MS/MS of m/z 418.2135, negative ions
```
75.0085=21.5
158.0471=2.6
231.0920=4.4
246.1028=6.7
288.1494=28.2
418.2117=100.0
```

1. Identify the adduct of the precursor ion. [M-H]-
2. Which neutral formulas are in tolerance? C17H30F5N3O3 (+0.1 ppm), C23H31F2N3S (+0.2 ppm), C25H29N3O3 (-0.3 ppm), C18H35ClN5O2P (-2.2 ppm); 42 CHNOPSFCl formulas within 5 ppm
3. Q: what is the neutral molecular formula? C25H29N3O3
4. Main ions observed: 288.1494 C19H18N3-; 246.1028 C16H12N3-; 231.0920 C16H11N2-; 75.0085 C2H3O3-
5. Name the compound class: Amines
6. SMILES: CC(C)N(CCCCOCC(=O)O)c1cnc(-c2ccccc2)c(-c2ccccc2)n1
7. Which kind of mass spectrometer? Orbitrap ID-X, MSn scans merged into one pseudo-MS2
8. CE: stepped or merged NCE 20/40/45/60
